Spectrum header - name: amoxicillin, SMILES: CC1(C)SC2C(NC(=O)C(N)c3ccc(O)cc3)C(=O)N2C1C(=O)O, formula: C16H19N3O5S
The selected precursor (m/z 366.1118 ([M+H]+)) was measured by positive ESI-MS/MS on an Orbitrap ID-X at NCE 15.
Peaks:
70.0650 7 C4H8N+
114.0007 100 C4H4NOS+
160.0426 28 C6H10NO2S+
180.0478 7
208.0427 94 C10H10NO2S+
211.0714 17 C9H11N2O4+
234.0219 8 C11H8NO3S+
349.0849 23 C16H17N2O5S+
